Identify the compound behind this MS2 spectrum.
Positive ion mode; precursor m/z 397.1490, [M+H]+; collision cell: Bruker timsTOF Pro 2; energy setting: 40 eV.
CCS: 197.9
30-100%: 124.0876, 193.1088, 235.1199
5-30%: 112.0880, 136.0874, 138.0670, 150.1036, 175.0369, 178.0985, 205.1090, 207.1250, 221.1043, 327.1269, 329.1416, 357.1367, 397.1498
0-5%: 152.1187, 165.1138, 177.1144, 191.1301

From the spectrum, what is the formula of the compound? C18H19F3N4O3. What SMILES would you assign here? FC(F)(F)c1ccc(OCC(=O)NC2CCN(c3cc(C)nn3C)C2=O)cc1.
